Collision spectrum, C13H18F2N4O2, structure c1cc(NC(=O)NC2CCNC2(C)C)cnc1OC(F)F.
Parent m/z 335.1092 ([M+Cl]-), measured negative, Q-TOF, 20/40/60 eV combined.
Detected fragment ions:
108.0330 : 0.12; 109.0411 : 0.04; 119.0252 : 0.04; 139.0318 : 0.04; 159.0378 : 0.77; 299.1316 : 1.00; 335.1081 : 0.29
